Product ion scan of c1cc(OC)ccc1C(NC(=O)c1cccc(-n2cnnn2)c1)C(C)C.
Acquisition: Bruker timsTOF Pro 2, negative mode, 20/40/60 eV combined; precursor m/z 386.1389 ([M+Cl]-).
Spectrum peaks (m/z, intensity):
93.034=5 = C6H5O-;116.039=16;117.046=11;118.029=2 = C7H4NO-;120.046=7 = C7H6NO-;121.031=2;142.042=3;264.078=62;322.155=48;350.161=100 = C19H20N5O2-;386.138=18
